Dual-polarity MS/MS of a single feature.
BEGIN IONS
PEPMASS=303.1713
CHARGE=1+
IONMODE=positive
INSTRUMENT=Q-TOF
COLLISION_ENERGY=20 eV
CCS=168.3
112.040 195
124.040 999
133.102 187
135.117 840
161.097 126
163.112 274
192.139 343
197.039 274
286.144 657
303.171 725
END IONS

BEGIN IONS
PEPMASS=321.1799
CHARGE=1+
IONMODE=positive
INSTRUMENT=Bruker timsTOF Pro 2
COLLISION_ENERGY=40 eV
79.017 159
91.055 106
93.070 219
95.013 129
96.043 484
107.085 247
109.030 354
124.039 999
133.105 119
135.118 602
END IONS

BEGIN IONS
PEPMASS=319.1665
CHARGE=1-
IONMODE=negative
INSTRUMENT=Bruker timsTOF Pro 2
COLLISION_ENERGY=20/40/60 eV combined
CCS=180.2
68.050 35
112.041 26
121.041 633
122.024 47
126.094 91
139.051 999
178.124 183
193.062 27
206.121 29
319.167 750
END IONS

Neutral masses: 320.1746 from 303.1713 as [M+H-H2O]+; 320.1726 from 321.1799 as [M+H]+; 320.1738 from 319.1665 as [M-H]-.
Q: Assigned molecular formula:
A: C17H24N2O4
Q: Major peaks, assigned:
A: from the [M+H]+ precursor, 135.118 C10H15+, 124.039 C6H6NO2+, 109.030 C6H5O2+, 107.085 C8H11+, 96.043 C5H6NO+
Q: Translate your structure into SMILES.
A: NC(=O)c1ccc(CNC(=O)C2CC(O)(C3CCCCC3)C2)o1
